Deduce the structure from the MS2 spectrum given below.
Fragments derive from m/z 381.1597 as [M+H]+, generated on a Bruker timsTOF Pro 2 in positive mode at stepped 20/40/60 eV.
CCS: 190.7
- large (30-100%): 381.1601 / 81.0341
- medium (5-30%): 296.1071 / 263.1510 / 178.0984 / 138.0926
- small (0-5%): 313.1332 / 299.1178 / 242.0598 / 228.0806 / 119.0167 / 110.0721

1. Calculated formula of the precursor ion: C17H25N4O4S+
2. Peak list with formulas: 296.1071 C13H18N3O3S+, 263.1510 C13H19N4O2+, 178.0984 C9H12N3O+, 138.0926 C8H12NO+, 110.0721 C5H8N3+, 81.0341 C5H5O+
3. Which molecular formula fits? C17H24N4O4S
4. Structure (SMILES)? C(c1ccoc1)N(CC)CC(=O)Nc1cc(C)nn1C1CCS(=O)(=O)C1
5. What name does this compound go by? N-[1-(1,1-dioxo-1lambda6-thiolan-3-yl)-3-methyl-1H-pyrazol-5-yl]-2-{ethyl[(furan-3-yl)methyl]amino}acetamide
